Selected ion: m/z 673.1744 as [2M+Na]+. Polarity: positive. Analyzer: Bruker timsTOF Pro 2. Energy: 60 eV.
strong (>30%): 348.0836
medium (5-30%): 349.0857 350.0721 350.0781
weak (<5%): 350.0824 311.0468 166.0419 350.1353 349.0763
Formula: C14H19N3O2S2
Groups: sulfonamide; benzene ring
Smiles: CC(C)c1nnc(NS(=O)(=O)CC(C)c2ccccc2)s1
